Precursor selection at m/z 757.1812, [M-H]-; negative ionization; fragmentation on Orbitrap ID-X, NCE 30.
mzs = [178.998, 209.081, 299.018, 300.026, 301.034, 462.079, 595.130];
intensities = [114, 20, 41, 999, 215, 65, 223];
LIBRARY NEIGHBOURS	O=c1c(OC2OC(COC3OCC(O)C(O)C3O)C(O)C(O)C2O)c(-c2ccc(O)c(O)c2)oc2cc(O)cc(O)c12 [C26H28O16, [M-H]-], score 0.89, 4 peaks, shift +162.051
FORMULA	C32H38O21
FRAGMENTS	595.130 C26H27O16-; 301.034 C15H9O7-; 300.026 C15H8O7-
NEUTRAL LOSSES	C6H10O5 (an anhydrohexose) to 595.130
CLASS	Phenylpropanoids and polyketides > Flavonoids > Flavonoid glycosides
SMILES	O=c1c(OC2OC(CO)C(O)C(OC3OC(CO)C(O)C(O)C3OC3OCC(O)C(O)C3O)C2O)c(-c2ccc(O)c(O)c2)oc2cc(O)cc(O)c12
